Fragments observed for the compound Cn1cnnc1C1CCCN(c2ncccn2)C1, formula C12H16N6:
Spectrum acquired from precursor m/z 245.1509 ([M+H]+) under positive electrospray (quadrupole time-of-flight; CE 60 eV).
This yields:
LARGE, over 30%: 134.072 [C7H8N3+] 122.072 [C6H8N3+] 79.030 [C4H3N2+] 110.072 [C5H8N3+] 81.048 95.061 [C5H7N2+] 80.051 [C5H6N+] 108.056 [C5H6N3+]
MEDIUM, 5 to 30%: 150.103 [C8H12N3+] 107.061 [C6H7N2+] 96.057 [C4H6N3+] 136.087 [C7H10N3+] 78.035 121.065 [C6H7N3+] 97.064 [C4H7N3+] 120.056 [C6H6N3+] 108.068 [C6H8N2+] 93.045 [C5H5N2+] 109.076 [C6H9N2+]
CCS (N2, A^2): 151.3
